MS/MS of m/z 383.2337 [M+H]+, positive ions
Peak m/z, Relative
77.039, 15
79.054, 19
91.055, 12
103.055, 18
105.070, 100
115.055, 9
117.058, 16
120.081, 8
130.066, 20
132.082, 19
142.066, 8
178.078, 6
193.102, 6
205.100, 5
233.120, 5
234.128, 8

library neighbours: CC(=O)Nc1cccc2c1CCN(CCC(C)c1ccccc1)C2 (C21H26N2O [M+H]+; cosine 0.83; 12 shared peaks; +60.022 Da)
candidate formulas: C16H30N8OS (+0.2 ppm), C23H30N2O3 (+2.0 ppm), C21H32F2N2S (+2.6 ppm), C13H28F6N6 (-4.0 ppm), C17H31N6O2P (+4.7 ppm); 48 CHNOPSFCl formulas within 10 ppm
formula: C23H30N2O3
precursor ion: C23H31N2O3+
fragments: 132.082 C9H10N+; 130.066 C9H8N+; 105.070 C8H9+; 103.055 C8H7+; 79.054 C6H7+
smiles: COCc1cccc(CNC(=O)CN2CC(c3ccccc3)OCC2(C)C)c1
instrument: Bruker timsTOF Pro 2
collision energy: 60 eV
ccs: 197.2
